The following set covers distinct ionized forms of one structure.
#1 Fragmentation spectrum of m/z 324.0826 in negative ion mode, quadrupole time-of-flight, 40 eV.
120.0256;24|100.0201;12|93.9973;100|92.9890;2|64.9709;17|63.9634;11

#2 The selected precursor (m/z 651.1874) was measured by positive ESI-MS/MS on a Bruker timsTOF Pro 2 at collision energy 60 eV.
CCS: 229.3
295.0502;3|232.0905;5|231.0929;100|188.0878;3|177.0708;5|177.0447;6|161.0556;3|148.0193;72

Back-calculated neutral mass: 325.0899 from 324.0826 as [M-H]-; 325.0901 from 651.1874 as [2M+H]+.
formula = C14H16FN3O3S
fragments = from the [M-H]- precursor, 120.0256 C7H3FN-, 93.9973 CH4NO2S-, 64.9709 HO2S-, 63.9634 O2S-
smiles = CNS(=O)(=O)C1CCCN(C(=O)c2ccc(F)c(C#N)c2)C1
